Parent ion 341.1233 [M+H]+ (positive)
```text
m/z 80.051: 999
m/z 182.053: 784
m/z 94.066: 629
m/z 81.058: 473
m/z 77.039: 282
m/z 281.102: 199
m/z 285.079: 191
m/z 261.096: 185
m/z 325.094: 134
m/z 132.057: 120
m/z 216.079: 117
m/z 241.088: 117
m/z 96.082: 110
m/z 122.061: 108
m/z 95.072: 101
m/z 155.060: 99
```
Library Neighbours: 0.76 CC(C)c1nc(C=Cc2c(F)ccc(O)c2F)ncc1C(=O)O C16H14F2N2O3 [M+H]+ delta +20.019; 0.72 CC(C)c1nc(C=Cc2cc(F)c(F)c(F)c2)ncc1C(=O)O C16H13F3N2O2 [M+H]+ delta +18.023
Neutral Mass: 340.1147
Formula: C15H15F3N4O2
Fragments: 325.094 C14H12F3N4O2+; 285.079 C14H10FN4O2+; 281.102 C15H13N4O2+; 155.060 C10H7N2+
Rdbe: 9
Smiles: CC(C)c1nc(C=Cc2cc(C(F)(F)F)nn2C)ncc1C(=O)O
Name: 2-{2-[1-methyl-3-(trifluoromethyl)-1H-pyrazol-5-yl]ethenyl}-4-(propan-2-yl)pyrimidine-5-carboxylic acid
Instrument: Bruker timsTOF Pro 2
Collision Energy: 60 eV
Ccs: 187.0
